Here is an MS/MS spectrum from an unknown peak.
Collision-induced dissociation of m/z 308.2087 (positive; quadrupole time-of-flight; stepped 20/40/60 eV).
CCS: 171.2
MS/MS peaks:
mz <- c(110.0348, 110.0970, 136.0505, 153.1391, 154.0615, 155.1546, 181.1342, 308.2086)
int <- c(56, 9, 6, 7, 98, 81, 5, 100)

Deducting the [M+H]+ adduct from the precursor gives 308.2087 - 1.0073 = 307.2014 Da.
Even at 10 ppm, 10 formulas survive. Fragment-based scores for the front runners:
C15H25N5O2 +1.9 ppm, 100%
C10H26ClN9 +4.7 ppm, 37%
C10H23F2N9 -9.8 ppm, 37%
Preferred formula C15H25N5O2 -- +1.9 ppm, RDBE 6, strongest fragment support.
Peak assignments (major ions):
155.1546 C9H19N2+, loss of C6H7N3O2
154.0615 C6H8N3O2+, loss of C9H18N2
153.1391 C9H17N2+, loss of C6H9N3O2
110.0970 C7H12N+, loss of C8H14N4O2
110.0348 C4H4N3O+, loss of C11H22N2O
The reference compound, CN1CC2(C)CN(C(=O)c3cnn(CCO)c3N)CC2(C)C1, has the formula C15H25N5O2.
